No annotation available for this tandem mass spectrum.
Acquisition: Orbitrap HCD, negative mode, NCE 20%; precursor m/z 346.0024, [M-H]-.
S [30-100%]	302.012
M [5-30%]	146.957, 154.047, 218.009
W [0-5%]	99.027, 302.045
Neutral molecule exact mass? 347.0098
Parent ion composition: C13H10F2NO4S2-
Which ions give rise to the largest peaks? 302.012 C12H10F2NO2S2-; 154.047 C8H6F2N-
What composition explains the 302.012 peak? C12H10F2NO2S2-
Which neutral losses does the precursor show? CO2 (carbon dioxide) to 302.012
Elemental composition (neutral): C13H11F2NO4S2
In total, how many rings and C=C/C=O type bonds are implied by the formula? 8
Structural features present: carboxylic acid; sulfonamide; benzene ring; thiophene; aryl fluoride
Elucidated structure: c1cc(C(C)NS(=O)(=O)c2ccsc2C(=O)O)cc(F)c1F
